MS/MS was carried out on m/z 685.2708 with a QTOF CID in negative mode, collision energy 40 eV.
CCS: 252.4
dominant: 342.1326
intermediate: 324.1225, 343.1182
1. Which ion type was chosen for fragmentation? [2M-H]-
2. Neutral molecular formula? C17H20F3NO3
3. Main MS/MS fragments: 342.1326 C17H19F3NO3-
4. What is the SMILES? CC(C)(CNC(=O)C1CCC1C(=O)O)c1ccc(C(F)(F)F)cc1
